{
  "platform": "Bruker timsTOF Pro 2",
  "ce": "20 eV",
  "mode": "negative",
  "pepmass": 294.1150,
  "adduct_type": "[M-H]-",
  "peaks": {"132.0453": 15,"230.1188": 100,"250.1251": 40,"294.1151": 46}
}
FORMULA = C15H18FNO4
FRAGMENTS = 250.1251 C14H17FNO2-, 230.1188 C14H16NO2-, 132.0453 C8H6NO-
RDBE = 7
SMILES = CC1CCC(CCC(=O)Nc2ccc(C(=O)O)cc2F)O1
